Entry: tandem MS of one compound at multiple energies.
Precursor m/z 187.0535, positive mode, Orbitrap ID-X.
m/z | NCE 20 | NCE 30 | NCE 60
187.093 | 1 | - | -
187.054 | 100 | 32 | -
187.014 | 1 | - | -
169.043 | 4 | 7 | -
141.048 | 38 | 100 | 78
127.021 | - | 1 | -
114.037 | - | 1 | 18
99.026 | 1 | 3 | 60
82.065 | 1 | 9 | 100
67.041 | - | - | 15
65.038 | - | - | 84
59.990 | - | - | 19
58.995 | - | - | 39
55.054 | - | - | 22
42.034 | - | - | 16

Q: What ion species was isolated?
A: [M+H]+
Q: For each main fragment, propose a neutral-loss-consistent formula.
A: 141.048 C6H9N2S+; 114.037 C5H8NS+
Q: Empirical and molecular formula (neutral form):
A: C7H10N2O2S
Q: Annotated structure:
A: CC(C)c1sc(N)nc1C(=O)O
Q: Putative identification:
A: 2-amino-5-isopropylthiazole-4-carboxylic acid
